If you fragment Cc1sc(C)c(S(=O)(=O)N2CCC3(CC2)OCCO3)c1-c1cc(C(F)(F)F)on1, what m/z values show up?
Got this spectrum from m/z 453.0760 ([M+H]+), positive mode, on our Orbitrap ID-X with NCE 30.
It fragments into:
peak_mz & INTENSITY (%) & ion \\
71.049 & 3 & C4H7O+ \\
83.049 & 100 & C5H7O+ \\
115.075 & 4 & C6H11O2+ \\
127.075 & 9 & C7H11O2+ \\
309.981 & 63 & C10H7F3NO3S2+ \\
339.007 & 29 &  \\
